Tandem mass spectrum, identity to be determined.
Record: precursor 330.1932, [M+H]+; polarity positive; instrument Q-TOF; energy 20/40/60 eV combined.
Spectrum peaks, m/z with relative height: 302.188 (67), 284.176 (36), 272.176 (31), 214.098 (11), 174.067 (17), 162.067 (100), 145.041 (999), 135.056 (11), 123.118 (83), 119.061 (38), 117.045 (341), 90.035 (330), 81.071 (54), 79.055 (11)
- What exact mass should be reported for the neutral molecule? 329.1852
- Report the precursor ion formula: C17H24N5O2+
- Main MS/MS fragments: 123.118 C9H15+, 90.035 C6H4N+, 81.071 C6H9+
- m/z 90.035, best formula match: C6H4N+
- Loss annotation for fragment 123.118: C8H9N5O2
- Deduce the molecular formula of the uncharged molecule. C17H23N5O2
- Degree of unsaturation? 9
- What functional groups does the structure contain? amide, benzene ring
- Predicted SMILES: CC1(C)CCC(CCNC(=O)c2cccc(-n3cnnn3)c2)OC1
- Putative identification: N-[2-(5,5-dimethyloxan-2-yl)ethyl]-3-(1H-1,2,3,4-tetrazol-1-yl)benzamide
